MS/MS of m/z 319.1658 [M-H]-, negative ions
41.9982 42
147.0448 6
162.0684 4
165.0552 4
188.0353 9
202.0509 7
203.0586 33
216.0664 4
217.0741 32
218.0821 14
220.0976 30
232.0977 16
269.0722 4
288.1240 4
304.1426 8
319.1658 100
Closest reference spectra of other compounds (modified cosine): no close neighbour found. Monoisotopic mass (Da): 320.1736. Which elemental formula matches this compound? C17H24N2O4. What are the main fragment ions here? 217.0741 C12H11NO3-, 203.0586 C11H9NO3-, 41.9982 CNO-. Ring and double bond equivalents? 7. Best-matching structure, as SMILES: COc1c(CC=C)cc(C(=O)NCCCC(=O)NC)cc1OC. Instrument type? Orbitrap ID-X, MSn scans merged into one pseudo-MS2. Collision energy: merged NCE 20/30/40/60.
